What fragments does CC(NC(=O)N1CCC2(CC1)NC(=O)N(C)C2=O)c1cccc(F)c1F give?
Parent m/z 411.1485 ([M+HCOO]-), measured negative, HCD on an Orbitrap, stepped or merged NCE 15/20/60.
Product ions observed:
182.093:100[C8H12N3O2-] 365.143:34[C17H19F2N4O3-] 41.998:7[CNO-] 138.043:4[C6H6N2O2-] 44.998:3 139.088:2[C7H11N2O-]
